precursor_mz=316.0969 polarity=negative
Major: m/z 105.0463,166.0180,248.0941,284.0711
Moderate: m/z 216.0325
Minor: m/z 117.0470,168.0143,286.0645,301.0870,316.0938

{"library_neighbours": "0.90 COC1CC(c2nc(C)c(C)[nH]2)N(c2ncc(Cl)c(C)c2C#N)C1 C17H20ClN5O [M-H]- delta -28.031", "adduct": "[M-H]-", "neutral_mass": "317.1043", "candidate_formulas": "C15H16ClN5O (-0.5 ppm), C12H16F5NO3 (-2.7 ppm), C11H24ClNO5S (-6.9 ppm), C8H18F2N5O4P (-7.2 ppm), C15H15N3O5 (+9.5 ppm); 53 CHNOPSFCl formulas within 10 ppm", "formula": "C15H16ClN5O", "smiles": "COC1CC(c2ncc[nH]2)N(c2ncc(Cl)c(C)c2C#N)C1", "instrument": "Bruker timsTOF Pro 2", "collision_energy": "20 eV", "ccs": "172.9"}
